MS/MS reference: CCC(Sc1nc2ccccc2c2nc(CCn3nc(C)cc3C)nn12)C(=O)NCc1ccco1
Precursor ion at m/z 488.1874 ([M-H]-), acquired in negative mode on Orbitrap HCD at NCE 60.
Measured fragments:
95.0606/100
186.0244/13
195.0661/26
208.0612/13
210.0770/43
